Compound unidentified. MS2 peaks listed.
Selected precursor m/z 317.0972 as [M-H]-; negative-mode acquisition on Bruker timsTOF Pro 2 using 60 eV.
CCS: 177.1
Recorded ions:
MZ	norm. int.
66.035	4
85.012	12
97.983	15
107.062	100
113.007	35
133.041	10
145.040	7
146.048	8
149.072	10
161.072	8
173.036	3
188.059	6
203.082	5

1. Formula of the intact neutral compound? C16H18N2O3S
2. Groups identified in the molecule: amide, thioether, benzene ring, furan
3. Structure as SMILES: CC(=O)Nc1cccc(NC(=O)C(C)Sc2ccoc2C)c1
4. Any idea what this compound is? N-(3-acetamidophenyl)-2-[(2-methylfuran-3-yl)sulfanyl]propanamide
